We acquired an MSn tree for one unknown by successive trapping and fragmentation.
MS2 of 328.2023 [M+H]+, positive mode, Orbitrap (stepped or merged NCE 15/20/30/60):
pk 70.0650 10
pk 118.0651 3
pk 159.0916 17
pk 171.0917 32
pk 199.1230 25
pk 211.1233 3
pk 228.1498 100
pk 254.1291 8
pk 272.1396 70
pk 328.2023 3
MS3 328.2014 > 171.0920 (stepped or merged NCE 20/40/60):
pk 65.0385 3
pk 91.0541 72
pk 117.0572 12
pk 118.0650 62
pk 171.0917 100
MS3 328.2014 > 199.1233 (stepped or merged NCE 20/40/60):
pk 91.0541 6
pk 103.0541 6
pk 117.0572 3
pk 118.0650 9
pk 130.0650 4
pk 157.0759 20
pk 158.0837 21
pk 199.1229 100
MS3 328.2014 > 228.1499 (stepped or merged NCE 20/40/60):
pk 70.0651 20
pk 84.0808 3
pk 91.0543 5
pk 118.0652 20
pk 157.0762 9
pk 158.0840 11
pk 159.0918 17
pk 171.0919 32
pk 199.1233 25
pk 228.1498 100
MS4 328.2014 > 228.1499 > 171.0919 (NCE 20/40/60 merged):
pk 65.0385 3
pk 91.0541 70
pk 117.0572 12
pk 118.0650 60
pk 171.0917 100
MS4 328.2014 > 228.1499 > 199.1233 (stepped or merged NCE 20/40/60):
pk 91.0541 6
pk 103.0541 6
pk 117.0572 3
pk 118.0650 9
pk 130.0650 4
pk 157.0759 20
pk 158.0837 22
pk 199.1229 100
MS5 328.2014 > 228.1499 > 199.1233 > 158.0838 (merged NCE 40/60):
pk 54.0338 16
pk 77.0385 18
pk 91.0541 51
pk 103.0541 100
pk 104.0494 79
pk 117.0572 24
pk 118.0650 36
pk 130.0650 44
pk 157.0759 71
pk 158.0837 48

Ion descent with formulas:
C19H26N3O2+ -(C8H15NO2)-> C11H11N2+
C19H26N3O2+ -(C6H11NO2)-> C13H15N2+
C19H26N3O2+ -(C5H8O2)-> C14H18N3+ -(C3H7N)-> C11H11N2+
C19H26N3O2+ -(C5H8O2)-> C14H18N3+ -(CH3N)-> C13H15N2+ -(C3H5)-> C10H10N2+
{"formula": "C19H25N3O2", "smiles": "O=C(OC(C)(C)C)N1CCCC(c2ncc(-c3ccccc3)[nH]2)C1"}
